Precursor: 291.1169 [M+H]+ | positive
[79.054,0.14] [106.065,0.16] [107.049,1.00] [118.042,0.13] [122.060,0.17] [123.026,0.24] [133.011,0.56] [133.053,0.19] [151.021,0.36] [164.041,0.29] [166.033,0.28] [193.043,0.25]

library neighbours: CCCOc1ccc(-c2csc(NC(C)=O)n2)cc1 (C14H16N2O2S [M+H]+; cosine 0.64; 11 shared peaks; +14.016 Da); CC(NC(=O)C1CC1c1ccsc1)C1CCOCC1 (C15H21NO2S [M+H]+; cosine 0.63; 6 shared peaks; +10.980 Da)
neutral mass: 290.1089
formula: C15H18N2O2S
groups: amide, benzene ring, thiazole
smiles: N(C(=O)CC)c1nc(-c2ccc(OCCC)cc2)cs1
instrument: Bruker timsTOF Pro 2
collision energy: 60 eV
ccs: 174.0
